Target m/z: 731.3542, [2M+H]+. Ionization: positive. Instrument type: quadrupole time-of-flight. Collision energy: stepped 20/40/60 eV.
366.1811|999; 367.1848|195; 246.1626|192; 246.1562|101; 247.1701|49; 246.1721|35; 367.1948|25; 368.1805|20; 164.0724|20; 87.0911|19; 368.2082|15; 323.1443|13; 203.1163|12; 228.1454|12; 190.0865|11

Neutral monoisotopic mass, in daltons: 365.1739
Which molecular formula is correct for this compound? C21H23N3O3
Exercise: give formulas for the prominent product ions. 366.1811 C21H24N3O3+
Which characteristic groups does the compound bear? amide; lactam; phenol; tertiary amine; benzene ring; piperazine
What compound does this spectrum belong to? 3-[4-(4-hydroxybenzoyl)piperazin-1-yl]-2,3,4,5-tetrahydro-1H-1-benzazepin-2-one
Proposed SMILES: C1Cc2ccccc2NC(=O)C1N1CCN(C(=O)c2ccc(O)cc2)CC1
